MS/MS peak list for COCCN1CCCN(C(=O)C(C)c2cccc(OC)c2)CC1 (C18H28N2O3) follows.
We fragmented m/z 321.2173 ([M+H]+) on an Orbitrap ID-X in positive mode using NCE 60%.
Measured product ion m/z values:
135.0804 100
105.0698 46
58.0650 11
79.0541 10
103.0541 9
99.0916 8
154.0506 8
102.0912 7
